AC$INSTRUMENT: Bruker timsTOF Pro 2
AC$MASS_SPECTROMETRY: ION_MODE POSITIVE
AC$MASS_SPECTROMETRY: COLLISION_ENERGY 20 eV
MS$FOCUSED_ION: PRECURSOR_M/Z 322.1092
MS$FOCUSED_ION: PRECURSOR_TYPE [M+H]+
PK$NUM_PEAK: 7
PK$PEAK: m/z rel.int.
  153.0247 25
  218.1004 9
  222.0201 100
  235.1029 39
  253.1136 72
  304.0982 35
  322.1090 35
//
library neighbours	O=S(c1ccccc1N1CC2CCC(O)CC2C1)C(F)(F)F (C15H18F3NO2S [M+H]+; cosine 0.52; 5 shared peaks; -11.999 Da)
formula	C14H18F3NO2S
precursor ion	C14H19F3NO2S+
fragments	253.1136 C13H19NO2S+, 235.1029 C13H17NOS+, 222.0201 C8H7F3NOS+
groups	alcohol, aniline nitrogen, benzene ring, piperidine, trifluoromethyl
smiles	CCC1(O)CCN(c2ccccc2S(=O)C(F)(F)F)CC1
name	4-ethyl-1-(2-trifluoromethanesulfinylphenyl)piperidin-4-ol
